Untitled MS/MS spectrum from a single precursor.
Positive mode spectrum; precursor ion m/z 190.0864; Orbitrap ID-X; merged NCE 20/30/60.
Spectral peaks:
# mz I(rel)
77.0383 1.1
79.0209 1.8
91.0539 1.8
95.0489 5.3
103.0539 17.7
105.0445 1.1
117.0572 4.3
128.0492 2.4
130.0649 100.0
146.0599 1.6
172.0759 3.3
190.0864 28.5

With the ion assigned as [M+H]+, the free molecule has mass 190.0864 - 1.0073 = 189.0791.
Only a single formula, C11H11NO2, lies within 5 ppm of the measured mass (+0.8 ppm, RDBE 7).
Diagnostic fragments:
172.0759 C11H10NO+, loss of water (H2O)
130.0649 C9H8N+, loss of acetic acid (C2H4O2)
117.0572 C8H7N+, loss of C3H5O2
Candidate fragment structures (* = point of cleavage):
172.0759 *C(=O)CCn1ccc2ccccc21
130.0649 *Cn1ccc2ccccc21
117.0572 *n1ccc2ccccc21
So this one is 3-(1H-indol-1-yl)propanoic acid, C11H11NO2, with SMILES O=C(O)CCn1ccc2ccccc21.
